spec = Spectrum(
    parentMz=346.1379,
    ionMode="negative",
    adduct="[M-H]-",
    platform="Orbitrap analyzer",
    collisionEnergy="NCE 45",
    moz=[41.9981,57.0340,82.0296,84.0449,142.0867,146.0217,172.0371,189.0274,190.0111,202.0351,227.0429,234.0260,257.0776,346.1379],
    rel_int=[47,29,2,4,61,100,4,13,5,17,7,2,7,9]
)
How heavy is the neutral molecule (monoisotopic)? 347.1457. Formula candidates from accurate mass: C15H20F3N3O3 (-1.4 ppm), C18H19F2N3O2 (+1.9 ppm), C11H26ClN3O7 (-2.2 ppm); 30 CHNOPSFCl formulas within 5 ppm. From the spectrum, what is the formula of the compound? C15H20F3N3O3. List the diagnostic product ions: 41.9981 = cyanate. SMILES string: CC1COCC(CO)(CNC(=O)c2ccnc(C(F)(F)F)c2)N1C.
